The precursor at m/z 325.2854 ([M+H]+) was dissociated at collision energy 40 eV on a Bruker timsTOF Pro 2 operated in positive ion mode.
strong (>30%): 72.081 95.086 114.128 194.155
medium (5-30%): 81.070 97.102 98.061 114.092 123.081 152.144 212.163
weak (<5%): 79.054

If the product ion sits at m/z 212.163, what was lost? C7H15N
Which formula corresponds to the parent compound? C19H36N2O2
Substructure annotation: amide; alcohol; tertiary amine; piperidine
Which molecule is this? N-[2-(3,5-dimethylpiperidin-1-yl)-2-methylpropyl]-2-(1-hydroxycyclohexyl)acetamide
What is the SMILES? C1CCCCC1(O)CC(=O)NCC(C)(C)N1CC(C)CC(C)C1
